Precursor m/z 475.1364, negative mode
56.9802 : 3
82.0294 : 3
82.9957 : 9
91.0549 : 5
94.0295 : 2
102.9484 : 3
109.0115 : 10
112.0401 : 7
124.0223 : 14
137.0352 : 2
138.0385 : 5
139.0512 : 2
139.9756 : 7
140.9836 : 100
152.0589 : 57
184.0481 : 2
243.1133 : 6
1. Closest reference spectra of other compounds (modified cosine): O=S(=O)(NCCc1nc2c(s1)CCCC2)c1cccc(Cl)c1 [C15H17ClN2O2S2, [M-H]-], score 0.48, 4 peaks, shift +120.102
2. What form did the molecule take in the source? [M-H]-
3. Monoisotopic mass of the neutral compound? 476.1440
4. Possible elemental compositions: C23H28N2O5S2 (-0.6 ppm), C16H23ClF2N10OS (+0.7 ppm), C26H24F4O2S (+0.8 ppm), C16H26F2N2O12 (-3.6 ppm), C13H29ClF3N4O7P (+4.7 ppm); 186 CHNOPSFCl formulas within 5 ppm
5. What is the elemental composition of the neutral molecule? C23H28N2O5S2
6. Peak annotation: 140.9836 C6H5S2-; 139.9756 C6H4S2-; 124.0223 C6H6NS-; 109.0115 C6H5S-; 82.9957 C4H3S-
7. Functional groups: carboxylic acid, ester, lactam, secondary amine, thioether, benzene ring, thiophene
8. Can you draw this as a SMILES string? CCOC(=O)C(CCc1ccccc1)NC1CSC(c2cccs2)CN(CC(=O)O)C1=O
9. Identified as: Temocapril
10. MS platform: Orbitrap ID-X
11. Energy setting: NCE 60
